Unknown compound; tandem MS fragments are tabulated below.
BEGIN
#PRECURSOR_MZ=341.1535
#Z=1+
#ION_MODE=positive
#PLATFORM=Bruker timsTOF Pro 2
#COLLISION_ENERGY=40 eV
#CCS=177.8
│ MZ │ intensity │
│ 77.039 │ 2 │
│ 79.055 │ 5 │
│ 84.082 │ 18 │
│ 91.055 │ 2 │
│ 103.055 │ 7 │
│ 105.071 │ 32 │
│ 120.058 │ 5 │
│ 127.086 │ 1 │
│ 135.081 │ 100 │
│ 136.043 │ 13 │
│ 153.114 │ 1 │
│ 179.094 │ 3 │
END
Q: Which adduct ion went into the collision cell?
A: [M+H]+
Q: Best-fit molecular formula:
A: C16H24N2O4S
Q: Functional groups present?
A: methoxy; urea; benzene ring
Q: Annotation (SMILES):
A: CCN(C(=O)N1CCS(=O)(=O)CC1)C(C)c1cccc(OC)c1
Q: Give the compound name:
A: N-ethyl-N-[1-(3-methoxyphenyl)ethyl]-1,1-dioxo-1lambda6-thiomorpholine-4-carboxamide
